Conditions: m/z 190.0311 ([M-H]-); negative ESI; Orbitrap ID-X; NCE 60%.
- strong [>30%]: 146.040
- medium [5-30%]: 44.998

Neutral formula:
C10H6FNO2
Peak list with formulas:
146.040 C9H5FN-, 44.998 CHO2-
Molecular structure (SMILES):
c1ccc2cc(C(=O)O)cnc2c1F
